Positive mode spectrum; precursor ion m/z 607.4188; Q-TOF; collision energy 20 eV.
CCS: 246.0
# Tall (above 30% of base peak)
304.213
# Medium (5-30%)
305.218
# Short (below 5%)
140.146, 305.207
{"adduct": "[2M+H]+", "formula": "C16H25N5O", "smiles": "O=C(NCc1nnc2n1CCC2)N1CCC2CCCCC2C1", "name": "N-({5H,6H,7H-pyrrolo[2,1-c][1,2,4]triazol-3-yl}methyl)-decahydroisoquinoline-2-carboxamide"}
